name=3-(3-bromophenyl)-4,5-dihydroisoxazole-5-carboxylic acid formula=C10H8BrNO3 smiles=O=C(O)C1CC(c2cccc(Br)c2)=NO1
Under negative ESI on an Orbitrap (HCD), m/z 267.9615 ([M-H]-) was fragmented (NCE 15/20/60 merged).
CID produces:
41.0028	56	C2HO-
43.0185	100	C2H3O-
78.9184	22	Br-
223.9708	7	C9H7BrNO-
267.9606	19	C10H7BrNO3-
